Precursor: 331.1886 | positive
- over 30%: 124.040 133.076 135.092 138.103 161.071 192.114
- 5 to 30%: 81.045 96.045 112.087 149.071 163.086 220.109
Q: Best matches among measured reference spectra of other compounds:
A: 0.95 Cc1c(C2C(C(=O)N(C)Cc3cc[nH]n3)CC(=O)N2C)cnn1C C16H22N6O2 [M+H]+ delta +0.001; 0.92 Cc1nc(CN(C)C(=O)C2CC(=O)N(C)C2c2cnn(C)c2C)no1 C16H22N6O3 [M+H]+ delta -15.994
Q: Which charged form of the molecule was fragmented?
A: [M+H]+
Q: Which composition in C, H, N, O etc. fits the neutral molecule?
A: C16H22N6O2
Q: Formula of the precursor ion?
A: C16H23N6O2+
Q: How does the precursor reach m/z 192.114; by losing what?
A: C6H9N3O
Q: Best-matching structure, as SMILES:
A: Cc1c(C2C(C(=O)N(C)Cc3ncc[nH]3)CC(=O)N2C)cnn1C
Q: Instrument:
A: Bruker timsTOF Pro 2
Q: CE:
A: 40 eV
Q: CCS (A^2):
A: 182.4
